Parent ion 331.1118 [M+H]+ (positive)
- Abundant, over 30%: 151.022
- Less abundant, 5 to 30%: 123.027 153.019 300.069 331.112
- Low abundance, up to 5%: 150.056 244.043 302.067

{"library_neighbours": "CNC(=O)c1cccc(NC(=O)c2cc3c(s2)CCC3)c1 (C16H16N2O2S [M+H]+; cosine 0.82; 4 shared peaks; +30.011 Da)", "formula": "C17H18N2O3S", "neutral_losses": "CH5N (methylamine) to 300.069", "smiles": "c1(OC)ccc(C(=O)NC)cc1NC(=O)c1sccc1C1CC1", "instrument": "Bruker timsTOF Pro 2", "collision_energy": "20 eV", "ccs": "182.2"}
